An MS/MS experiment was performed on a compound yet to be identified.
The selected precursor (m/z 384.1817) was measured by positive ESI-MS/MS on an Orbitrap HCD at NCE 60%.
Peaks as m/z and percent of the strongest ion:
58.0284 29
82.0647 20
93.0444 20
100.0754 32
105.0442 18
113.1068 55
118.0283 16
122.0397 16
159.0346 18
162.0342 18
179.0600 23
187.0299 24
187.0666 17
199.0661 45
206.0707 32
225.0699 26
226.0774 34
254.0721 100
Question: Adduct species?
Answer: [M+H]+
Question: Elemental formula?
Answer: C20H22FN5O2
Question: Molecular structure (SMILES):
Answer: CNC(=O)CCCN(C)C(=O)c1cnn(-c2ccccc2F)c1-n1cccc1
